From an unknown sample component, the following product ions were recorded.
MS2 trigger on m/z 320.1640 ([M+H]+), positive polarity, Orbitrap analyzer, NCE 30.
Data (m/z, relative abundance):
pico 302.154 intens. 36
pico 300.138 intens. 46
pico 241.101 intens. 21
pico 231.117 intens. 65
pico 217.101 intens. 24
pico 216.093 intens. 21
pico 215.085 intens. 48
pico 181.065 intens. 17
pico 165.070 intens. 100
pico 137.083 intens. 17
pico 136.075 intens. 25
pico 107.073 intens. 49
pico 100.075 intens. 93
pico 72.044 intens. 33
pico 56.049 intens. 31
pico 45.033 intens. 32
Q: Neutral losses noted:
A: H2O (water) to 302.154
Q: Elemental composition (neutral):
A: C21H21NO2
Q: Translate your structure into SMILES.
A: OC1(CC#CCN2CCOCC2)c2ccccc2-c2ccccc21
